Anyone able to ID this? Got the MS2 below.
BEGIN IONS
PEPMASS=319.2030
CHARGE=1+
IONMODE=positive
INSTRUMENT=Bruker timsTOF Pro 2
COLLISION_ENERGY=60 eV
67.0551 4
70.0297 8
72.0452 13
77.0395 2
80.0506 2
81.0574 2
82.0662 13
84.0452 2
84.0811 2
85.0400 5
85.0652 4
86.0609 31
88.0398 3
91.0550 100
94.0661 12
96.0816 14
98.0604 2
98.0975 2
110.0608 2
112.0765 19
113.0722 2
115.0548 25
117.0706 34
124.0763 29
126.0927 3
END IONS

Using [M+H]+, the arithmetic 319.2030 - 1.0073 gives 318.1957 Da for M.
My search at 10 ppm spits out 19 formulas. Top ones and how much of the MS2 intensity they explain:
C11H26N8OS +2.2 ppm, 82%
C18H26N2O3 +4.3 ppm, 100%
C13H24F2N6O -7.0 ppm, 82%
Formula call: C18H26N2O3 | +4.3 ppm | RDBE 7
Can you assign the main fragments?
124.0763 C7H10NO+, loss of C11H17NO2
117.0706 C9H9+, loss of C9H18N2O3
115.0548 C9H7+, loss of C9H20N2O3
112.0765 C6H10NO+, loss of C12H17NO2
96.0816 C6H10N+, loss of C12H17NO3
91.0550 C7H7+, loss of C11H20N2O3; benzyl/tropylium
86.0609 C4H8NO+, loss of C14H19NO2
Substructure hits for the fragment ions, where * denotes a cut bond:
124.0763 *N1CCOCC1C1CC1
117.0706 *CC(*)Cc1ccccc1
115.0548 *CC(*)Cc1ccccc1
91.0550 *Cc1ccccc1
This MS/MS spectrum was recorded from COCC(Cc1ccccc1)NC(=O)N1CCOCC1C1CC1, which has the formula C18H26N2O3.
